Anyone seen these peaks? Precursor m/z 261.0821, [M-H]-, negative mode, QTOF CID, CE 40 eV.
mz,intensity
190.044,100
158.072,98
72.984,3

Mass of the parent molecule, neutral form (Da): 262.0888
Give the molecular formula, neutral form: C12H14N4OS
Enter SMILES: c1(SCCC(N)=O)nnc(-c2ccc(C)cc2)[nH]1
